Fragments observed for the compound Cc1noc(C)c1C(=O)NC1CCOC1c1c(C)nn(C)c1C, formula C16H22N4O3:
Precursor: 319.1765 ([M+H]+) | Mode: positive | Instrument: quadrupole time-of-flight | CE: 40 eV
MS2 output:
(124.040, 999) (C6H6NO2+)
(82.029, 571) (C4H4NO+)
(111.092, 253) (C6H11N2+)
(123.092, 85) (C7H11N2+)
(161.108, 32) (C10H13N2+)
(178.135, 30) (C10H16N3+)
(98.061, 26) (C5H8NO+)
(209.092, 26) (C10H13N2O3+)
(112.040, 24) (C5H6NO2+)
(151.087, 22) (C8H11N2O+)
Ion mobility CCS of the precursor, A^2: 175.7
